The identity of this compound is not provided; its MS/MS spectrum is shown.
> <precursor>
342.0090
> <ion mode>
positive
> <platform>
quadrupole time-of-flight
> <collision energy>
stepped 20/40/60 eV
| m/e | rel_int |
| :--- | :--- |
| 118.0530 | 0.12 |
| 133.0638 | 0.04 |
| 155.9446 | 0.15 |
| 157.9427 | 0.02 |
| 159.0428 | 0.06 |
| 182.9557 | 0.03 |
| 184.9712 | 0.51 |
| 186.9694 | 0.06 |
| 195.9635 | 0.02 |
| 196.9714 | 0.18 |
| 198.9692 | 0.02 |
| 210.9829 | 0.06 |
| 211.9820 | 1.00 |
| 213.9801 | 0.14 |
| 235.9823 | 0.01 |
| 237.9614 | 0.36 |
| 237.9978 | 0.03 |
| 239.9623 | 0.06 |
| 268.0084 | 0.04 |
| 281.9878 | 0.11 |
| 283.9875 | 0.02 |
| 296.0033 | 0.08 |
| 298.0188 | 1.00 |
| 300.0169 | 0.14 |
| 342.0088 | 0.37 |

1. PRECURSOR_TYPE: [M+H]+
2. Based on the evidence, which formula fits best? C12H12BrN3O4
3. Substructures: carboxylic acid; amide; methoxy; pyridine; imidazole; aryl bromide
4. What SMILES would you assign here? COC(C)(C(=O)O)C(=O)Nc1cnc2cc(Br)ccn12
5. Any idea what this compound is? 2-({7-bromoimidazo[1,2-a]pyridin-3-yl}carbamoyl)-2-methoxy-2-methylacetic acid
